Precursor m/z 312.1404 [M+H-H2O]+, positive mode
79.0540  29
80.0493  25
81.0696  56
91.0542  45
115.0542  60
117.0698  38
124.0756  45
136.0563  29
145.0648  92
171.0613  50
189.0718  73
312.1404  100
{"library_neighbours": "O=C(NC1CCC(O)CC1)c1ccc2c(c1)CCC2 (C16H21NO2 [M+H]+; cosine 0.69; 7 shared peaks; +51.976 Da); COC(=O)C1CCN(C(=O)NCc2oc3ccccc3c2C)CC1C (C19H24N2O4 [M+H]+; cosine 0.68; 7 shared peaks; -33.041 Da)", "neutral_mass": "329.1435", "formula": "C17H20BNO5", "smiles": "O=C(NC(Cc1coc2ccccc12)B(O)O)C1CC2CCC1O2", "instrument": "Orbitrap ID-X, MSn scans merged into one pseudo-MS2", "collision_energy": "NCE 20/40/45/60 merged"}
